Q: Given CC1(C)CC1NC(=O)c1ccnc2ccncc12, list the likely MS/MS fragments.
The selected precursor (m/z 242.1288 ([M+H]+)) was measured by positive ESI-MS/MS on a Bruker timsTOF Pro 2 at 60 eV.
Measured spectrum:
+++ over 30%: [103.0420	130.0532]
++ 5 to 30%: [76.0309	78.0343	102.0344	129.0455	131.0605]
+ up to 5%: [75.0233	114.0344	156.0564]
CCS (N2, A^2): 160.2
